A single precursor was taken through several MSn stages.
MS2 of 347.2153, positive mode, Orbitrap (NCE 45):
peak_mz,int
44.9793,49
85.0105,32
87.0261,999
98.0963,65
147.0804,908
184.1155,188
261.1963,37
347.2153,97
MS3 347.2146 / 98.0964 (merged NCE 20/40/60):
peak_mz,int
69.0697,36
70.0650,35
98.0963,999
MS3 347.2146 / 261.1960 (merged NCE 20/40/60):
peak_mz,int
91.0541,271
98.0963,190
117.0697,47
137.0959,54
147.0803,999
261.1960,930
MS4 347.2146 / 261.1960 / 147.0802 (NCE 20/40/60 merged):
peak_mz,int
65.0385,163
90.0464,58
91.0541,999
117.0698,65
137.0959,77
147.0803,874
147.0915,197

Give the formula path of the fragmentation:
C20H31N2OS+, minus C14H19NOS gives C6H12N+
C20H31N2OS+, minus C4H6S gives C16H25N2O+, minus C6H14N2 gives C10H11O+
1. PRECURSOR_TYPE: [M+H]+
2. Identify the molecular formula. C20H30N2OS
3. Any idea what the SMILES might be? CCCc1ccc(C(=O)NCC2CCN(C3CCSC3)CC2)cc1
